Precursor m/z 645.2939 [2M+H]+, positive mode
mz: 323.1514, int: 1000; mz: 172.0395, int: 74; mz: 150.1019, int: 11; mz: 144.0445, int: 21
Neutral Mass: 322.1430
Formula: C18H18N4O2
Smiles: O=C(c1cc(O)nc2ccccc12)N1CCC(c2ccn[nH]2)CC1
Instrument: Bruker timsTOF Pro 2
Collision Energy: 20/40/60 eV combined
Ccs: 245.1
